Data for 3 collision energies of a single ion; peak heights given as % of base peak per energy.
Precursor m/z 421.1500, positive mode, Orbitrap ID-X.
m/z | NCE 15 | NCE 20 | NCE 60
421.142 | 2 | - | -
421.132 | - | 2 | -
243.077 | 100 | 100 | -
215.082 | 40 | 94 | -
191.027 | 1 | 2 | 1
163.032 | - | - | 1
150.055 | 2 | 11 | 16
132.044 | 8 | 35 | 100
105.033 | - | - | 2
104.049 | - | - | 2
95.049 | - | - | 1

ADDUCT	[M+H]+
FRAGMENTS	215.082 C12H11N2O2+
FORMULA	C22H20N4O5
SMILES	c1(=O)n(C2CC2)c(=O)c2ccccc2n1Cc1nc(-c2cc(OC)ccc2OC)no1
